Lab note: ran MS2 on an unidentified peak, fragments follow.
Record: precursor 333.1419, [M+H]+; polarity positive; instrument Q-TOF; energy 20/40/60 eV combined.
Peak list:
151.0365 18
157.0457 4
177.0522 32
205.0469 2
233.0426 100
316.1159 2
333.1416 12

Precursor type [M+H]+; M(neutral) = 333.1419 - 1.0073 = 332.1346 Da.
Accurate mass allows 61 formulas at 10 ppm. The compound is C18H18F2N2O2 (+3.0 ppm, 10 rings plus double bonds).
Here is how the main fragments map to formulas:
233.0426 C13H7F2O2+, loss of C5H12N2
177.0522 C11H7F2+, loss of C7H12N2O2
Assign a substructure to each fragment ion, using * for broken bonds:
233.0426 *C(=O)c1ccc(Oc2ccc(F)cc2F)cc1
Record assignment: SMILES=O(c1ccc(C(=O)N2CCC(N)CC2)cc1)c1ccc(F)cc1F; formula=C18H18F2N2O2
